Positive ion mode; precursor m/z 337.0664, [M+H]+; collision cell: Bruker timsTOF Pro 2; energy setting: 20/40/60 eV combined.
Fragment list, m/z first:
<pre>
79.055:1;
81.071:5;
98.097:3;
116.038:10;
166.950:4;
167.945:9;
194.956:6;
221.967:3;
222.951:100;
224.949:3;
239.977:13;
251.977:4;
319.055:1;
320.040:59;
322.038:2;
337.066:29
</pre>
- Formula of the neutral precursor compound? C14H17BrN4O
- Candidate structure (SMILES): NCC1CCCC1NC(=O)c1n[nH]c2ccc(Br)cc12
